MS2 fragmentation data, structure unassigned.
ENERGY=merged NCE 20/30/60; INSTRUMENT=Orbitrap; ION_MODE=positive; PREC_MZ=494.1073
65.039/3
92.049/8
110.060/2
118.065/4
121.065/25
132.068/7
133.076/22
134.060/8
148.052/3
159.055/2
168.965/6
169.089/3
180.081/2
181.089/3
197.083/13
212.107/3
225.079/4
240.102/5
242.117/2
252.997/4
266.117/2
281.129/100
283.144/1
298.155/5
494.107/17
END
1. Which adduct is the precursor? [M+H]+
2. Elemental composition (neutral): C25H24BrN3O3
3. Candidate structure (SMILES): c1cc(Br)ccc1CC(=O)NN=C(C)c1ccc(NC(=O)Cc2ccc(OC)cc2)cc1
4. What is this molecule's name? N-(4-{N-[(4-bromophenyl)acetyl]ethanehydrazonoyl}phenyl)-2-(4-methoxyphenyl)acetamide
